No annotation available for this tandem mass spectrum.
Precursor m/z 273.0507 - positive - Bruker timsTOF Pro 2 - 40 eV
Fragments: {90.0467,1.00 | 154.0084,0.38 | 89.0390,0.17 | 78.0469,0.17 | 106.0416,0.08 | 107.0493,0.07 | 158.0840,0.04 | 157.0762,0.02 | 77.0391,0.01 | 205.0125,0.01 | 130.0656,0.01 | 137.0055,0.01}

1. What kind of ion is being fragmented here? [M+H]+
2. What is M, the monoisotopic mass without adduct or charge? 272.0431
3. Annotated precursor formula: C11H11F2N2O2S+
4. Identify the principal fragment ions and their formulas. 158.0840 C10H10N2+, 90.0467 C7H6+, 89.0390 C7H5+, 78.0469 C6H6+
5. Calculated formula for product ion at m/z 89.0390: C7H5+
6. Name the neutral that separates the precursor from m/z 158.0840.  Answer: CHF2O2S
7. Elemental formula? C11H10F2N2O2S
8. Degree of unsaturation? 7
9. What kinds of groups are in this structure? sulfone, benzene ring, pyrazole
10. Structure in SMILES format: O=S(=O)(c1ccc(Cn2cccn2)cc1)C(F)F
